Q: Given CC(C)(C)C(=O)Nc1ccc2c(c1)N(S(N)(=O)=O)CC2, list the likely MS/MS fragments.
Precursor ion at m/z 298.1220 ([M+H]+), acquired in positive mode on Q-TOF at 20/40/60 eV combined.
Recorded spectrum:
m/z (Th): 106.066 133.077 134.061 190.124 217.135 298.123
abundance: 4 6 3 6 100 32
annotation: [C7H8N+] [C8H9N2+] [C8H8NO+] [C12H16NO+] [C13H17N2O+] [C13H20N3O3S+]
CCS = 170.7
